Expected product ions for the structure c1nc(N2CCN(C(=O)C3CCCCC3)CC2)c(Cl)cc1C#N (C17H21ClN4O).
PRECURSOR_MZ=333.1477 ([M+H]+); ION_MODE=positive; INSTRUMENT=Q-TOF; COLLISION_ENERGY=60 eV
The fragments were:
83.0859 74 C6H11+
103.0296 4 C6H3N2+
117.0455 5 C7H5N2+
118.0403 6 C6H4N3+
118.0526 4 C7H6N2+
136.9908 14 C6H2ClN2+
139.0078 2
144.0566 20
153.0218 43 C7H6ClN2+
154.0185 19 C6H5ClN3+
178.0183 7 C8H5ClN3+
180.0327 100 C8H7ClN3+
Ion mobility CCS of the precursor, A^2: 185.2
